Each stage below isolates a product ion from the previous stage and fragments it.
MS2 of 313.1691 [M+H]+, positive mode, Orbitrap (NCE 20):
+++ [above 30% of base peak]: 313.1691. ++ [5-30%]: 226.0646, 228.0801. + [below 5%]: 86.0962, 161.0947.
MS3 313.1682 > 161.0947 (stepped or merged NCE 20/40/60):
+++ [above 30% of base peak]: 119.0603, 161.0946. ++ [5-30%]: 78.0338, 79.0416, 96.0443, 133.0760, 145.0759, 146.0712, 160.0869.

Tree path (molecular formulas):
C14H25N4O2S+ -(C5H14NO2S)-> C9H11N3+
Empirical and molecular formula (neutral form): C14H24N4O2S
Which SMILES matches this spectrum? CCNS(=O)(=O)c1cccnc1N1CCN(C(C)C)CC1
